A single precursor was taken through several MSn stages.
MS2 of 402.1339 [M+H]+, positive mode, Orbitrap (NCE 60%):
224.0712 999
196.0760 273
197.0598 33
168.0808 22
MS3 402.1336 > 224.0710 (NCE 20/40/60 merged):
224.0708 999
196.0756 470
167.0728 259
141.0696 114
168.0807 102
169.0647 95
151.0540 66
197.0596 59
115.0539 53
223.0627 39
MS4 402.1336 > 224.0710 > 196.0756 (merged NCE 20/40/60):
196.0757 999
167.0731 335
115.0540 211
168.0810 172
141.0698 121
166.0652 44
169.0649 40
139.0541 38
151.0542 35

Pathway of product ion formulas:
C24H20NO5+ -(C10H10O3)-> C14H10NO2+ -(CO)-> C13H10NO+
formula: C24H19NO5
smiles: c1cccc2c1NC(=O)C2(c1ccc(OC(C)=O)cc1)c1ccc(OC(C)=O)cc1
name: Oxyphenisatin acetate
